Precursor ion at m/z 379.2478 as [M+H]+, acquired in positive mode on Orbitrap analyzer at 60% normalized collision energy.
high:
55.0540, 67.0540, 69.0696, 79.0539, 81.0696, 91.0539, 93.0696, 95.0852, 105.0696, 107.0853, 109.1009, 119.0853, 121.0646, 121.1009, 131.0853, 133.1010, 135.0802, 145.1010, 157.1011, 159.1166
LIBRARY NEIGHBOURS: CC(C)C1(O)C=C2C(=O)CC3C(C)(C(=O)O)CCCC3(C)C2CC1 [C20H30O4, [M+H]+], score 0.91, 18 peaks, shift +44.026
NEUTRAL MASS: 378.2406
FORMULA: C22H34O5
GROUPS: carboxylic acid, ester, ketone
SMILES: C1(=O)C=C(COC(C)=O)C2(C)CCC(C)C(C)(CCC(C)CC(=O)O)C2C1
NAME: 5-[5-(acetyloxymethyl)-1,2,4a-trimethyl-7-oxo-3,4,8,8a-tetrahydro-2H-naphthalen-1-yl]-3-methylpentanoic acid
